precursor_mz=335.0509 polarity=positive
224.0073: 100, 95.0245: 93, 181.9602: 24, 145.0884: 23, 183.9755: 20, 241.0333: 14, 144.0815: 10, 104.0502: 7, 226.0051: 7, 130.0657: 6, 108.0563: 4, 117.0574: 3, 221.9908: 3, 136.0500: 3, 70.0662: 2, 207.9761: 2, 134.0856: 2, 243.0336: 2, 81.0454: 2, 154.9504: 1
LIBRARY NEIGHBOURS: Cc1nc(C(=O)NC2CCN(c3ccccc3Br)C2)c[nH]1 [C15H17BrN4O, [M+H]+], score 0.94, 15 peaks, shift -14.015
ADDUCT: [M+H]+
FORMULA: C14H15BrN4O
FRAGMENTS: 241.0333 C10H14BrN2+, 224.0073 C10H11BrN+, 183.9755 C7H7BrN+, 181.9602 C7H5BrN+, 145.0884 C10H11N+, 144.0815 C10H10N+, 104.0502 C7H6N+, 95.0245 C4H3N2O+
GROUPS: amide; aniline nitrogen; benzene ring; pyrrolidine; pyrazole; aryl bromide
SMILES: O=C(NC1CCN(c2ccccc2Br)C1)c1cn[nH]c1
INSTRUMENT: Bruker timsTOF Pro 2
COLLISION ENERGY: 40 eV
CCS: 166.9
